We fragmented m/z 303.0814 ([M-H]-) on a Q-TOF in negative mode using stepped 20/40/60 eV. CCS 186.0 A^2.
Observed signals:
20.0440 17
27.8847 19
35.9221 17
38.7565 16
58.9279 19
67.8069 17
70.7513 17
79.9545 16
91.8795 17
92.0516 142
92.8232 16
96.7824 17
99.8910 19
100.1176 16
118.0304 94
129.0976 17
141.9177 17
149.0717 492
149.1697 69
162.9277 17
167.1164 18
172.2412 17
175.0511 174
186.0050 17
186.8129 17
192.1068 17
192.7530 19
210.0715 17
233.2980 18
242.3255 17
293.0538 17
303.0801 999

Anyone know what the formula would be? C15H16N2O3S. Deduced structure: c1cc(NC(=O)CSc2ccoc2C)ccc1C(=O)NC.
